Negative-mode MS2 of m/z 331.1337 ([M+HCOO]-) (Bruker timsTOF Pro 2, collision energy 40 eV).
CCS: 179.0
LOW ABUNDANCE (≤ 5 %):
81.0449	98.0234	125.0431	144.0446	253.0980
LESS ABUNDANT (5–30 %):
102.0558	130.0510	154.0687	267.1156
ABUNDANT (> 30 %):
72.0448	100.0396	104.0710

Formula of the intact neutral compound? C13H22N2O3S. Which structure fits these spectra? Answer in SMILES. CC(CNC(=O)NC(C)(CO)CO)Cc1cccs1.
